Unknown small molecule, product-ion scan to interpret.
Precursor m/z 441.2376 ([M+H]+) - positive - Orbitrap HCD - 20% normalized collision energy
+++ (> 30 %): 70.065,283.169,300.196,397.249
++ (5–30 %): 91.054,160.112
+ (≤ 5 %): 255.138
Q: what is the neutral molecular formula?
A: C25H32N2O5
Q: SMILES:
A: CCOc1ccc(CCNC(=O)C2CCCN2C(=O)OCc2ccccc2)cc1OCC
Q: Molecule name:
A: BENZYL 2-{[2-(3,4-DIETHOXYPHENYL)ETHYL]CARBAMOYL}PYRROLIDINE-1-CARBOXYLATE
